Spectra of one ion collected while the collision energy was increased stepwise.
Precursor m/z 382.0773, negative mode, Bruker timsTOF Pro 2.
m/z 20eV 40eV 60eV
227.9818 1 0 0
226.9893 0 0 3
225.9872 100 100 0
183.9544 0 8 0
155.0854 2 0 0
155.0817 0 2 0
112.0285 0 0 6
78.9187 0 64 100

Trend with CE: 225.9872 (C9H9BrNO-) dominant early, 78.9187 (Br-) dominant late.
ADDUCT	[M-H]-
FORMULA	C16H22BrN3O3
SMILES	CNC(=O)C(NC(=O)N1CCOc2cc(Br)ccc2C1)C(C)C
